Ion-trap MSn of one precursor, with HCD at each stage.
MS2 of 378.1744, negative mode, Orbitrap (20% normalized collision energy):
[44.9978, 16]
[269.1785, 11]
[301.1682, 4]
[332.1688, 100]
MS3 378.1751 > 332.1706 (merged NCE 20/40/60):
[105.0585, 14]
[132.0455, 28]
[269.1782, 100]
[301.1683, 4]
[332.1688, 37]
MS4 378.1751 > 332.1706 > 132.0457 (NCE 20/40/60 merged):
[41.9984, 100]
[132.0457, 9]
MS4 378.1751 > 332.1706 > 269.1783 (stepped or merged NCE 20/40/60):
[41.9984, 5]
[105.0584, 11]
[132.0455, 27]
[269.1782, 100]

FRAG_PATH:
C20H28NO4S- -(CH2O2)-> C19H26NO2S- -(C11H20OS)-> C8H6NO-
C20H28NO4S- -(CH2O2)-> C19H26NO2S- -(CH3OS)-> C18H23NO-
Adduct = [M+HCOO]-
Formula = C19H27NO2S
Smiles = C[S+]([O-])Cc1cccc(NC(=O)C2CCC3CCCCC3C2)c1
